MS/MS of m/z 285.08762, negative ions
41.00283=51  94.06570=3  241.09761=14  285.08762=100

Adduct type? [M-H]-
Exact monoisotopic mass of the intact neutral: 286.0954
MolecularFormula: C15H14N2O4
Fragmentation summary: 241.09761 C14H13N2O2-, 41.00283 C2HO-
Structural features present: carboxylic acid; amide; benzene ring; pyrrolidine
Proposed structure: O=C(O)C1CCN(C(=O)c2cc(-c3ccccc3)no2)C1
Which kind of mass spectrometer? Orbitrap ID-X
Collision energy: NCE 20
